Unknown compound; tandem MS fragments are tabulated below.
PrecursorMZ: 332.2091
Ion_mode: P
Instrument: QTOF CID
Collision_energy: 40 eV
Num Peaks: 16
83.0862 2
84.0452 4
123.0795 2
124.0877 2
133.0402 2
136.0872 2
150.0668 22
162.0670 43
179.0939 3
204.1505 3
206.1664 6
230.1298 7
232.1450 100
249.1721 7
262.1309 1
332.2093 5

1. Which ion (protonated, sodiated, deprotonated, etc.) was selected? [M+H]+
2. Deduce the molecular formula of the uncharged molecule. C17H25N5O2
3. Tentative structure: Cc1cc(NC(=O)NC2CNC(=O)C2)cnc1N1CCCCC1C
4. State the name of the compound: 1-[5-methyl-6-(2-methylpiperidin-1-yl)pyridin-3-yl]-3-(5-oxopyrrolidin-3-yl)urea
